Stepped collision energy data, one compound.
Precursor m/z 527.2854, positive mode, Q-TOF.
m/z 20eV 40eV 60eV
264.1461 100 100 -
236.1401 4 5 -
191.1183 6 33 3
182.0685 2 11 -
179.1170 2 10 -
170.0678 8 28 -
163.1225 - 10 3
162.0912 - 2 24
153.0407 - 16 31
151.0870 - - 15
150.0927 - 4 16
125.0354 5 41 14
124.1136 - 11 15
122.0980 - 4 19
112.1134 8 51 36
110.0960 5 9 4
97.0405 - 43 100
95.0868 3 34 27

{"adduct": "[2M+H]+", "formula": "C12H17N5O2", "name": "N-({[1,1'-bi(cyclopropane)]-1-yl}methyl)-1-(carbamoylmethyl)-1H-1,2,3-triazole-4-carboxamide", "smiles": "C(=O)(NCC1(C2CC2)CC1)c1cn(CC(N)=O)nn1"}
